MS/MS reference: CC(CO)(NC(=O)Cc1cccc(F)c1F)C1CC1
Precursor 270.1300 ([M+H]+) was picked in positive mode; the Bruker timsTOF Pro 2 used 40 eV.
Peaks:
BEGIN PEAKS
127.036 | 100 = C7H5F2+
172.057 | 21 = C8H8F2NO+
81.071 | 10 = C6H9+
79.055 | 5
129.051 | 3 = C7H7F2+
END PEAKS
CCS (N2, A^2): 155.6
